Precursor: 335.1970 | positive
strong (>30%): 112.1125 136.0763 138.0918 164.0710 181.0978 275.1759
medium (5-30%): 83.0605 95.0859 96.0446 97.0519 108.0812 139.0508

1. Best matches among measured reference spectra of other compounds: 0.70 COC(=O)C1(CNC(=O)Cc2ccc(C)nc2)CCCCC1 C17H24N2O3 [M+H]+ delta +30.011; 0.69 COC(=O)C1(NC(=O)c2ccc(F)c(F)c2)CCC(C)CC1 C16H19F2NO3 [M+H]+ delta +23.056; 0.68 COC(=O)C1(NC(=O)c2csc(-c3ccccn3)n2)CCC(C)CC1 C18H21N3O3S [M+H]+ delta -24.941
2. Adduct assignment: [M+H]+
3. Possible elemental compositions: C11H26N8O2S (-0.7 ppm), C18H26N2O4 (+1.4 ppm), C16H31FN2S2 (-4.6 ppm), C8H25ClF2N10 (-6.9 ppm); 27 CHNOPSFCl formulas within 10 ppm
4. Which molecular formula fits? C18H26N2O4
5. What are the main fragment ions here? 275.1759 C16H23N2O2+, 164.0710 C9H10NO2+, 138.0918 C8H12NO+, 136.0763 C8H10NO+, 112.1125 C7H14N+
6. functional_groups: ester, amide, methoxy
7. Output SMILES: c1(C(=O)NC2(C(=O)OC)CCCCCC2)oc(CC2CC2)nc1C
8. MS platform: Bruker timsTOF Pro 2
9. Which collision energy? 40 eV
10. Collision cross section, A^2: 191.4
